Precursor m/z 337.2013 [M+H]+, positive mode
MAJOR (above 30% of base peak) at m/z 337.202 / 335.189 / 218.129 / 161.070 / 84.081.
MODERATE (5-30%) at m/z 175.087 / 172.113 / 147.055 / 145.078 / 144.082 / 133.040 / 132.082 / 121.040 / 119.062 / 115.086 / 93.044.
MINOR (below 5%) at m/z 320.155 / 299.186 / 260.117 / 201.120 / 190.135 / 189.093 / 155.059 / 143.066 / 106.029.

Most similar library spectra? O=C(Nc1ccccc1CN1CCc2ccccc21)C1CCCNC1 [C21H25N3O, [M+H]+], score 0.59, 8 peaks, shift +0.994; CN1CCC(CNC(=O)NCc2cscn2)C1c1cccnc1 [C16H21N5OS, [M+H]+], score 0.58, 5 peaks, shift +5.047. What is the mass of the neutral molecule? 336.1950. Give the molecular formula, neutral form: C20H24N4O. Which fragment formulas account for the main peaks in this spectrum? 218.129 C12H16N3O+, 175.087 C10H11N2O+, 161.070 C9H9N2O+, 147.055 C8H7N2O+, 132.082 C9H10N+, 119.062 C7H7N2+, 93.044 C5H5N2+, 84.081 C5H10N+. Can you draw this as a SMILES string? C1CN(c2ncccc2C(=O)N2CCc3ccccc32)CCN1CC. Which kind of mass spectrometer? Bruker timsTOF Pro 2. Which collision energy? stepped 20/40/60 eV. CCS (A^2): 178.1.
